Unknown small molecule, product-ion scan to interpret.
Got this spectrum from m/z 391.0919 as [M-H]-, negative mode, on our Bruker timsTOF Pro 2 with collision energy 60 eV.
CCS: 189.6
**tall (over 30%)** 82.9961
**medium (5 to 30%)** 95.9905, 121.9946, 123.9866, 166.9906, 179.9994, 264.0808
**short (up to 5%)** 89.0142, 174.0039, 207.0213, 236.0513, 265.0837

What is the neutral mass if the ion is [M-H]-? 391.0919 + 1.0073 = 392.0992 Da.
185 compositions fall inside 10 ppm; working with C17H20N4O3S2 (+3.8 ppm; RDBE 10).
Candidate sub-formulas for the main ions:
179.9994 C7H4N2O2S-, loss of C10H15N2OS
166.9906 C6H3N2O2S-, loss of C11H16N2OS
123.9866 C5H2NOS-, loss of C12H17N3O2S
121.9946 C5H2N2S-, loss of C12H17N2O3S
82.9961 C4H3S-, loss of C13H16N4O3S
Substructures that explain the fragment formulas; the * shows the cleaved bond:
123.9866 *NC(=O)c1cccs1
82.9961 *c1cccs1
Name: N-{3-[4-(carbamoylmethyl)-1,4-diazepane-1-carbonyl]thiophen-2-yl}thiophene-2-carboxamide; Formula: C17H20N4O3S2; SMILES: NC(=O)CN1CCCN(C(=O)c2ccsc2NC(=O)c2cccs2)CC1
